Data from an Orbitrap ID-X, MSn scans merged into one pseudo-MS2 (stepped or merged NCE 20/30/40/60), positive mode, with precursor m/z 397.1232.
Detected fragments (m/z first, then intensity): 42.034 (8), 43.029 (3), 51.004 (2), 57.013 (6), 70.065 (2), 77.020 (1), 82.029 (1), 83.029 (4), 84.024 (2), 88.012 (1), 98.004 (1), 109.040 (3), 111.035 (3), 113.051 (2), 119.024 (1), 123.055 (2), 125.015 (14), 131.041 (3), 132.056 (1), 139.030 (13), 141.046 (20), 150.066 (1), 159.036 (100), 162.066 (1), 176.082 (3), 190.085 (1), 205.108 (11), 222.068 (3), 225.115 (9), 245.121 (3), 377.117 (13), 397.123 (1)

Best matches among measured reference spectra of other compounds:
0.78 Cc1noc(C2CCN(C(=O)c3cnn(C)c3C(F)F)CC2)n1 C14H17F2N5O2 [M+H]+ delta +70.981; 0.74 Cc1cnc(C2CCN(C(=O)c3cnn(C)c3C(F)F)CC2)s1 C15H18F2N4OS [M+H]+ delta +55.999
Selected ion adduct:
[M+H]+
Formula:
C18H19ClF2N4O2
Hallmark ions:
125.015 = chlorobenzyl
Write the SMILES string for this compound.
Cn1cc(C(=O)N2CCN(C(=O)Cc3ccc(Cl)cc3)CC2)c(C(F)F)n1
